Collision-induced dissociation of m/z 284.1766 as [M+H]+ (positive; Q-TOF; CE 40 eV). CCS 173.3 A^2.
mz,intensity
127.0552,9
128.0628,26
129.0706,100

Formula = C17H21N3O
Fragments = 129.0706 C10H9+, 128.0628 C10H8+, 127.0552 C10H7+
Smiles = C1CC2c3ccccc3C1N2Cc1noc(C(C)(C)C)n1
Name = 11-[(5-tert-butyl-1,2,4-oxadiazol-3-yl)methyl]-11-azatricyclo[6.2.1.0,2,7]undeca-2,4,6-triene
